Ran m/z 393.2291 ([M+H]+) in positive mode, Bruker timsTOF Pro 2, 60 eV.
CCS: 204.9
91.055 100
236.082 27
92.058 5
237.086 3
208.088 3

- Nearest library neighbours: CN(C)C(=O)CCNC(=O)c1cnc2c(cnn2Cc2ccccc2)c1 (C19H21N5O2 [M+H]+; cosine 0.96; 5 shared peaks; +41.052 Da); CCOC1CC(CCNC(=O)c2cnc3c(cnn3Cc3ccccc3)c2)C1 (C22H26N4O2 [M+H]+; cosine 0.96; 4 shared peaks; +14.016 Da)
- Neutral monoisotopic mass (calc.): 392.2212
- Identify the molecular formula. C23H28N4O2
- Best-matching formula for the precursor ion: C23H29N4O2+
- Major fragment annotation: 236.082 C14H10N3O+; 91.055 C7H7+
- Which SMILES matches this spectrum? CCCN(CC1CCCCO1)C(=O)c1cnc2c(cnn2Cc2ccccc2)c1
